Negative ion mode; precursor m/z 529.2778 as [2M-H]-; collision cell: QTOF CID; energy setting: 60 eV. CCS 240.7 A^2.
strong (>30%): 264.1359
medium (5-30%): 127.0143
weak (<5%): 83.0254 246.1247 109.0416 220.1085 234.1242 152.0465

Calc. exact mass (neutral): 265.1426
Neutral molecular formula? C13H19N3O3
Main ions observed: 264.1359 C13H18N3O3-; 83.0254 C3H3N2O-
In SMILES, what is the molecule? C1CCCC2(C1)CN(C(=O)c1cc(=O)[nH][nH]1)CCO2
Compound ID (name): 5-{1-oxa-4-azaspiro[5.5]undecane-4-carbonyl}-2,3-dihydro-1H-pyrazol-3-one
